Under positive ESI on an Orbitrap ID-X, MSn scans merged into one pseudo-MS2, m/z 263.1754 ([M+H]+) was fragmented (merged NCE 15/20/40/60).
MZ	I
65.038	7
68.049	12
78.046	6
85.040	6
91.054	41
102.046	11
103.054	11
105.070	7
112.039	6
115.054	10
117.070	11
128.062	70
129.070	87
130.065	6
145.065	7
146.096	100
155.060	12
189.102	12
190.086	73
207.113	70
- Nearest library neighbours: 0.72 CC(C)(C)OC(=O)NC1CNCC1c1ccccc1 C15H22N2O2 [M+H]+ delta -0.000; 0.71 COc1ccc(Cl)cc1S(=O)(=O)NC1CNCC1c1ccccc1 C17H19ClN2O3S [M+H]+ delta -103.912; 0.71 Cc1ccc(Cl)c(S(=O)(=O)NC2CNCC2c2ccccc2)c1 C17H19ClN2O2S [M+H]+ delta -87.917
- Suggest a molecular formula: C15H22N2O2
- Main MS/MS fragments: 207.113 C11H15N2O2+; 190.086 C11H12NO2+; 189.102 C11H13N2O+; 155.060 C10H7N2+; 146.096 C10H12N+; 129.070 C10H9+; 128.062 C10H8+; 91.054 C7H7+
- What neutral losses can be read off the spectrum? C4H8 (butene) to 207.113
- Tentative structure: CC(C)(C)OC(=O)N1CC(N)C(c2ccccc2)C1
